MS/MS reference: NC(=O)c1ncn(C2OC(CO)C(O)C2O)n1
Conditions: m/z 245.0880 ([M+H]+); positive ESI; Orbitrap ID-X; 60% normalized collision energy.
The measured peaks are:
ProductMz: 43.018,45.033,55.018,57.033,69.008,69.033,70.040,71.012,95.035,96.019,113.045,114.029
Abund: 4.7,4.0,6.6,8.4,7.1,4.2,20.8,4.3,2.2,11.8,12.5,100.0
ann: C2H3O+,C2H5O+,C3H3O+,C3H5O+,-,C4H5O+,C2H4N3+,C3H3O2+,C3H3N4+,C3H2N3O+,C3H5N4O+,-
